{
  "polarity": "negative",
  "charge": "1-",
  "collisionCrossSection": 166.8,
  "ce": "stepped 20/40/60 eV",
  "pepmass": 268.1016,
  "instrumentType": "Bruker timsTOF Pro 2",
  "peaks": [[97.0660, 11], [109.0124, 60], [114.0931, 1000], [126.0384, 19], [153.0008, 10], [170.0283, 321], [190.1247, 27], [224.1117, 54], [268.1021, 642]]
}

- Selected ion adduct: [M-H]-
- What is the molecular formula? C13H19NO3S
- Substructure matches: carboxylic acid; amide; thiophene
- Annotated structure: CC(C)(C)CC(=O)NC(CC(=O)O)c1cccs1
